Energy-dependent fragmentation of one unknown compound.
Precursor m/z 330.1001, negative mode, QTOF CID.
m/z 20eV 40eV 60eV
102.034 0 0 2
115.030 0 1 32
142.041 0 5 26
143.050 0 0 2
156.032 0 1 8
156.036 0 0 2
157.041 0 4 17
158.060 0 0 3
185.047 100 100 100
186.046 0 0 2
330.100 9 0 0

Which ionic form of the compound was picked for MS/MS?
[M-H]-
Chemical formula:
C18H13N5O2
Which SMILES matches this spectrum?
O=C(Nc1cccc(-c2nnc[nH]2)c1)c1cc(-c2ccccc2)no1
